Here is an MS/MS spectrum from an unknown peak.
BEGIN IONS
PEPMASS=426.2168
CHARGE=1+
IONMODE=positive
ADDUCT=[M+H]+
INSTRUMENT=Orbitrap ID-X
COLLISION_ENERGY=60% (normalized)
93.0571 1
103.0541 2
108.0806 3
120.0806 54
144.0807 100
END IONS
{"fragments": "144.0807 C10H10N+, 120.0806 C8H10N+, 108.0806 C7H10N+", "formula": "C27H27N3O2", "rdbe": "16", "smiles": "Cc1[nH]c2ccccc2c1CC(=O)NC(Cc1ccccc1)C(=O)N(C)c1ccccc1", "name": "pf74"}
